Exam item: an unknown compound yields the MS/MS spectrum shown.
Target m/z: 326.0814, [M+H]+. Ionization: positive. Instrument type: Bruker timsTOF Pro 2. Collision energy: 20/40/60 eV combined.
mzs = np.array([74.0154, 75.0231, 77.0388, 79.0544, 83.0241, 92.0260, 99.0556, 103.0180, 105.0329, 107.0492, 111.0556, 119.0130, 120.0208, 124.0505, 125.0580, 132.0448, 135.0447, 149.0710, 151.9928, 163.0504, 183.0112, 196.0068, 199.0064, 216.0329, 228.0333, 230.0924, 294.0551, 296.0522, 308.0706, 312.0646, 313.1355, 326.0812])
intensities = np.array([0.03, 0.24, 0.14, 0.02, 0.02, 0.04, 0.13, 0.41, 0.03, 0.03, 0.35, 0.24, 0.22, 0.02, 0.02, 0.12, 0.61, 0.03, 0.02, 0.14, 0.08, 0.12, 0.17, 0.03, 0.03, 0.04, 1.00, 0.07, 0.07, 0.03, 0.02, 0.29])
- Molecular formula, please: C13H15N3O5S
- Best-matching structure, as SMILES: COC(=O)c1ccc(S(=O)(=O)NCCc2nc(C)no2)cc1
